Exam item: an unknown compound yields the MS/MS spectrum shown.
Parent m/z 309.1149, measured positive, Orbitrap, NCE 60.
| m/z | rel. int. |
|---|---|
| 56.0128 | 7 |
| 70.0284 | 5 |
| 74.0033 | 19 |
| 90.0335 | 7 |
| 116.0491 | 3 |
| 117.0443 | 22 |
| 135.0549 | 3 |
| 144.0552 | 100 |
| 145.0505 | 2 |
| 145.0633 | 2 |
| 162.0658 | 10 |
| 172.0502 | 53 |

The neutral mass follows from [M+H]+ as 309.1149 - 1.0073 = 308.1076 Da.
22 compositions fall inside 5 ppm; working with C14H14F2N4O2 (-2.8 ppm; RDBE 9).
Peak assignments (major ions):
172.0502 C9H6N3O+, loss of C5H9F2NO
144.0552 C8H6N3+, loss of C6H9F2NO2
90.0335 C6H4N+, loss of C8H11F2N3O2
70.0284 C3H4NO+, loss of C11H11F2N3O
56.0128 C2H2NO+, loss of C12H13F2N3O
Q: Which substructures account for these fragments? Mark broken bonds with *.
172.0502 *C(=O)c1ccc(-c2ncn[nH]2)cc1
144.0552 *c1ccc(-c2ncn[nH]2)cc1
Formula C14H14F2N4O2 - structure O=C(c1ccc(-c2ncn[nH]2)cc1)N1CCOC(C(F)F)C1.
